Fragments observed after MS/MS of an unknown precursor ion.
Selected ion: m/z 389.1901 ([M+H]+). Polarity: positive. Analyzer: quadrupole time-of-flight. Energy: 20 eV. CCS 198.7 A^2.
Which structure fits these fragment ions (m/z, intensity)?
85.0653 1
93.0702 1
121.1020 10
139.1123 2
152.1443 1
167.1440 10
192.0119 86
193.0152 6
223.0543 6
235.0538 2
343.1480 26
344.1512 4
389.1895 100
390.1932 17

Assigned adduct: [M+H]+. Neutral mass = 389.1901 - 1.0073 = 388.1828 Da.
A 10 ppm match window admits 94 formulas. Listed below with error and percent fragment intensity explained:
C14H28N8OS2 +0.2 ppm, 85%
C19H22F2N6O +1.3 ppm, 85%
C21H28N2O3S +2.0 ppm, 85%
C13H24N8O6 +2.4 ppm, 85%
C16H29ClN6OS +4.2 ppm, 85%
Fragments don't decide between C21H28N2O3S and C13H24N8O6 here. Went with C21H28N2O3S (+2.0 ppm, RDBE 9).
Which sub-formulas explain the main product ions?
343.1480 C19H23N2O2S+, loss of ethanol (C2H6O)
192.0119 C9H6NO2S+, loss of C12H23NO
167.1440 C11H19O+, loss of C10H10N2O2S
121.1020 C9H13+, loss of C12H16N2O3S
Product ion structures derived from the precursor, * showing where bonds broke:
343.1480 *C1CC(N(C)C(=O)c2ccc3c(c2)NC(=O)CS3)C12CCCCC2
192.0119 *C(=O)c1ccc2c(c1)NC(=O)CS2
167.1440 *C1CC(OCC)C12CCCCC2
121.1020 *C1CC(*)C12CCCCC2
Result: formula C21H28N2O3S, SMILES CCOC1CC(N(C)C(=O)c2ccc3c(c2)NC(=O)CS3)C12CCCCC2
